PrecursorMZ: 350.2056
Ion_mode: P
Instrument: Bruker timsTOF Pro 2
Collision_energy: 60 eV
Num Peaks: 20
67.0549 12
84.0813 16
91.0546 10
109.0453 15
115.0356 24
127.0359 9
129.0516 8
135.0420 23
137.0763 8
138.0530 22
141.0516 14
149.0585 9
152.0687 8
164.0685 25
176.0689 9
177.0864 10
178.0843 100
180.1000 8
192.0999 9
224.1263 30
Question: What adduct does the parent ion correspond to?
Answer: [M+H]+
Question: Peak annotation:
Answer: 224.1263 C10H17F3NO+; 178.0843 C8H11F3N+; 164.0685 C7H9F3N+
Question: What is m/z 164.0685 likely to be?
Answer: C7H9F3N+
Question: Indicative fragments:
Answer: 84.0813 = tetrahydropyridinium (piperidine type)
Question: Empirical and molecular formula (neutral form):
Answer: C16H26F3N3O2
Question: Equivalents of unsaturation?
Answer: 4
Question: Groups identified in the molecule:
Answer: primary amine, urea, piperidine, trifluoromethyl
Question: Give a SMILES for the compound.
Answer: NCC(NC(=O)N1CCC(C(F)(F)F)C2(CCOCC2)C1)C1CC1
